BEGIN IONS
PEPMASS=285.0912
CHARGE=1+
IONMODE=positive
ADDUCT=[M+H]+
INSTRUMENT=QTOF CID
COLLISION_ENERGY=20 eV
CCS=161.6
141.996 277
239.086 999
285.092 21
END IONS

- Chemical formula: C12H16N2O4S
- What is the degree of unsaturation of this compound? 6
- Give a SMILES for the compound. Cc1nc(C)c(C(=O)N2CCOCC2CC(=O)O)s1
